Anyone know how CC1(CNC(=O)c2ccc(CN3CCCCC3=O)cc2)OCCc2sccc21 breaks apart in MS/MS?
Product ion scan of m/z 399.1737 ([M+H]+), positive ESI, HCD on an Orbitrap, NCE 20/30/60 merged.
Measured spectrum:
216.1021=999|188.1070=191|149.0419=174|233.1287=156|399.1736=138|166.0685=136|111.0262=105|91.0540=100
